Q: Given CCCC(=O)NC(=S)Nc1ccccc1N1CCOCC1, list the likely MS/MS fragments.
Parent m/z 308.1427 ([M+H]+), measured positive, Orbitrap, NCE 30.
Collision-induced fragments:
Major (> 30 %): 177.048 [C9H9N2S+]	221.075 [C11H13N2OS+]. Moderate (5–30 %): 144.044 [C9H6NO+]. Minor (≤ 5 %): 308.140.
